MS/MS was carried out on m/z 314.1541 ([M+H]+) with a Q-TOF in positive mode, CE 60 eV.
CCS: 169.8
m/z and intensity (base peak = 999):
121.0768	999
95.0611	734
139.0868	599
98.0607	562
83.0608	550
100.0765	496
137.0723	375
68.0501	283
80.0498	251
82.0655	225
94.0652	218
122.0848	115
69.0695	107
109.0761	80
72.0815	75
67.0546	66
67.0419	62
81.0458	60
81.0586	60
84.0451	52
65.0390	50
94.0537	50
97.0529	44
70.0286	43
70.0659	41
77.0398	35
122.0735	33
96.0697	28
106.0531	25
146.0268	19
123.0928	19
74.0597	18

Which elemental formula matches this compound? C14H23N3O3S. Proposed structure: Cc1cnn(CC2CN(S(=O)(=O)CC3CCC3)CCO2)c1. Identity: 4-cyclobutylmethanesulfonyl-2-[(4-methyl-1H-pyrazol-1-yl)methyl]morpholine.
